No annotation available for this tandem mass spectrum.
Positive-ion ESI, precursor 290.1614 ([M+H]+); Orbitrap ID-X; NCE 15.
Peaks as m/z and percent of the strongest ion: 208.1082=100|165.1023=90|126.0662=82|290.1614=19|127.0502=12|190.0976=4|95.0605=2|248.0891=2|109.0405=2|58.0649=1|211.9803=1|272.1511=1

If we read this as [M+H]+, the neutral should be 290.1614 - 1.0073 = 289.1541 Da.
5 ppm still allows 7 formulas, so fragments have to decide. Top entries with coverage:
C14H19N5O2 +0.9 ppm, 98%
C11H23ClF3N3 +3.0 ppm, 31%
C11H20FN5O3 -3.1 ppm, 64%
C9H20ClN9 +3.8 ppm, 33%
C12H24N3O3P -4.9 ppm, 64%
The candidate C14H19N5O2 wins on explained fragment intensity; error +0.9 ppm, RDBE 8.
What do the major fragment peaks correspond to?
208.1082 C10H14N3O2+, loss of C4H6N2
190.0976 C10H12N3O+, loss of C4H8N2O
165.1023 C9H13N2O+, loss of C5H7N3O
126.0662 C5H8N3O+, loss of C9H12N2O
Give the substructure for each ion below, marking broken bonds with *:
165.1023 *CC1(c2cnn(C)c2)CCCO1
126.0662 *NC(=O)c1cn(C)cn1
The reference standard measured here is 1-methyl-N-{[2-(1-methyl-1H-pyrazol-4-yl)oxolan-2-yl]methyl}-1H-imidazole-4-carboxamide, C14H19N5O2, Cn1cnc(C(=O)NCC2(c3cnn(C)c3)CCCO2)c1.
